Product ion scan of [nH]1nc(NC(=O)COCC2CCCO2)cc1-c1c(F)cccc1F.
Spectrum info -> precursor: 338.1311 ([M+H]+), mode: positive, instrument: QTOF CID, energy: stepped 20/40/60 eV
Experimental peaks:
strong (>30%): 85.0652 115.0761 208.0684 338.1314
medium (5-30%): 67.0546 140.0313 179.0424 180.0499 181.0576 196.0685 236.0634 254.0736
Ion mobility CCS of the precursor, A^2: 173.4
